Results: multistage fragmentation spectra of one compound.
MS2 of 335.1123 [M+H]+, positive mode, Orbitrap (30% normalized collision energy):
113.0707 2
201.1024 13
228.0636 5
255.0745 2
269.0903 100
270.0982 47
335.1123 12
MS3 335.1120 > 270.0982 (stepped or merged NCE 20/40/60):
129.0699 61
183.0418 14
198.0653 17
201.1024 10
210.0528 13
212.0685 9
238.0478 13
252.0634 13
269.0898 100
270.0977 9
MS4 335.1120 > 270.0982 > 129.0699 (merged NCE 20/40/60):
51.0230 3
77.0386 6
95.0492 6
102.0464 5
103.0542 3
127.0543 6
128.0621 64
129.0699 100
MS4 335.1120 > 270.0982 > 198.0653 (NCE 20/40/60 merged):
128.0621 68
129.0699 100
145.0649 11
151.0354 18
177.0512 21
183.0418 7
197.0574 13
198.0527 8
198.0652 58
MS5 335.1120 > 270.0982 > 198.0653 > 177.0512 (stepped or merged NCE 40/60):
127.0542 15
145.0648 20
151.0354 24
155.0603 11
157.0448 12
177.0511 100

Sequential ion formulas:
C16H14F3N4O+ -(C3HN2)-> C13H13F3N2O+
{"formula": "C16H13F3N4O", "smiles": "Cc1nn(C)c2c1C(c1ccc(C(F)(F)F)cc1)C(C#N)=C(N)O2", "name": "BQU57"}
